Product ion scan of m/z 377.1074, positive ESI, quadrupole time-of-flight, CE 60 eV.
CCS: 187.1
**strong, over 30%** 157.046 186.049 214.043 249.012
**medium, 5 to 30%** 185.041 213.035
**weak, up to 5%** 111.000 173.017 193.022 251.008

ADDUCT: [M+H]+
PRECURSOR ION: C19H19ClFN2O3+
FRAGMENTS: 249.012 C13H7ClFO2+; 213.035 C13H6FO2+; 185.041 C12H6FO+; 157.046 C11H6F+
FORMULA: C19H18ClFN2O3
RDBE: 11
SMILES: c1(C(=O)N2CCCNC(=O)C2C)cc(Cl)ccc1Oc1ccc(F)cc1
NAME: 4-[5-chloro-2-(4-fluorophenoxy)benzoyl]-3-methyl-1,4-diazepan-2-one
